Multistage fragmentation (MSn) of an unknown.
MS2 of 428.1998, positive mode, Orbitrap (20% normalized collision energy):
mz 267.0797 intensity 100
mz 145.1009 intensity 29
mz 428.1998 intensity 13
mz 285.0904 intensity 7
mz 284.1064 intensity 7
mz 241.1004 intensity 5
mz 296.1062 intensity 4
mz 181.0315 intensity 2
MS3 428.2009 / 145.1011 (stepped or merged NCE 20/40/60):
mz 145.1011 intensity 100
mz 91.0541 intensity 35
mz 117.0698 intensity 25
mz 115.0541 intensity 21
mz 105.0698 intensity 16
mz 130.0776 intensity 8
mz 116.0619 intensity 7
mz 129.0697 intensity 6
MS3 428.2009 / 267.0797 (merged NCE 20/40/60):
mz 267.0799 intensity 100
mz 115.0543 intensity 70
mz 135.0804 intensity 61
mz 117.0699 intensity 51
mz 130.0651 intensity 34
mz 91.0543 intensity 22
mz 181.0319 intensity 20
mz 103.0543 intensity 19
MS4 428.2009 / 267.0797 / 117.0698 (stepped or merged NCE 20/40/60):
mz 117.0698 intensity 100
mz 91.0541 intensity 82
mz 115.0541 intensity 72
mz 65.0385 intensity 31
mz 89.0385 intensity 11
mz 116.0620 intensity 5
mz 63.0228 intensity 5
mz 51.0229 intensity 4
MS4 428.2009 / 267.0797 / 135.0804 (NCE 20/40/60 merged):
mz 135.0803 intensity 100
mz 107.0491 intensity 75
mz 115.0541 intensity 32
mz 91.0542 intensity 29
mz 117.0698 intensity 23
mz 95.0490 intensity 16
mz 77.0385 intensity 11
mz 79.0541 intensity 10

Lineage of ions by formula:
C23H30N3O3S+, minus C12H17N3O3S gives C11H13+
C23H30N3O3S+, minus C11H15N gives C12H15N2O3S+, minus C3H6N2O3S gives C9H9+
PRECURSOR_TYPE: [M+H]+
Q: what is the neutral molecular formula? C23H29N3O3S
Any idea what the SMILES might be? CN(C)S(=O)(=O)c1cccc2c1CCN(C(=O)NCC1(Cc3ccccc3)CC1)C2
